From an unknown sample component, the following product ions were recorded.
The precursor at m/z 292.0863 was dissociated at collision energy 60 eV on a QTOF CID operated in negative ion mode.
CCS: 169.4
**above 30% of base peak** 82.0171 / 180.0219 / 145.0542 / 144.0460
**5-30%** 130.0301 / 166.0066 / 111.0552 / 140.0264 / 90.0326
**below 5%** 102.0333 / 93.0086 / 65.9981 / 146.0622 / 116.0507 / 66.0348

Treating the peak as [M-H]- leaves a neutral of 292.0863 + 1.0073 = 293.0936 Da.
Formula: C14H16ClN3O2, +1.6 ppm, RDBE 8 (one of 40 candidates at 10 ppm).
Product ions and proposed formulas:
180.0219 C9H7ClNO-, loss of C5H8N2O
166.0066 C8H5ClNO-, loss of C6H10N2O
144.0460 C9H6NO-, loss of C5H9ClN2O
130.0301 C8H4NO-, loss of C6H11ClN2O
111.0552 C5H7N2O-, loss of C9H8ClNO
Structural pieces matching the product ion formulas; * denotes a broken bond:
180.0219 *CC(=O)Nc1cc(Cl)ccc1C
166.0066 *C(=O)Nc1cc(Cl)ccc1C
144.0460 *CC(=O)Nc1cc(*)ccc1C
130.0301 *C(=O)Nc1cc(*)ccc1C
In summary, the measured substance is CCn1cc(OCC(=O)Nc2cc(Cl)ccc2C)cn1, of composition C14H16ClN3O2.
